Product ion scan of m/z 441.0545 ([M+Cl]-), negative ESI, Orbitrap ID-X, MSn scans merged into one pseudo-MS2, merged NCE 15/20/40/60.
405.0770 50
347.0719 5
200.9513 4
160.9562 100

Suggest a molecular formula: C20H20Cl2N2O3. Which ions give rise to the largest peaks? 405.0770 C20H19Cl2N2O3-; 347.0719 C18H17Cl2N2O-; 200.9513 C8H3Cl2O2-; 160.9562 C6H3Cl2O-. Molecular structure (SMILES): C1CCCN(C(=O)c2ccc(NC(=O)COc3ccc(Cl)cc3Cl)cc2)C1.
